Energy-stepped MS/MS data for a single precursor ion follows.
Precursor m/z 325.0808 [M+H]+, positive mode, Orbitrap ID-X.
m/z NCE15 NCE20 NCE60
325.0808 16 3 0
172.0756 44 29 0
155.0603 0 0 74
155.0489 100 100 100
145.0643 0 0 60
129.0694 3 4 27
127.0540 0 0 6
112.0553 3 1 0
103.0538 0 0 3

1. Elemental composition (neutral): C18H13FN2OS
2. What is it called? N-[(2-fluorophenyl)carbamothioyl]naphthalene-2-carboxamide
3. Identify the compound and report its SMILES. O=C(NC(=S)Nc1ccccc1F)c1ccc2ccccc2c1
